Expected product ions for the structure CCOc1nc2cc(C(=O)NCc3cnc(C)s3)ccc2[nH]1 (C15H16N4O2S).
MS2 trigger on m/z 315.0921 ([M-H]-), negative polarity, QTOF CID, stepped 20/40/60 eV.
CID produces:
131.0248 4, 132.0331 37, 133.0404 27, 175.0379 4, 176.0461 14, 286.0537 25, 287.0615 74, 315.0929 100
CCS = 184.2
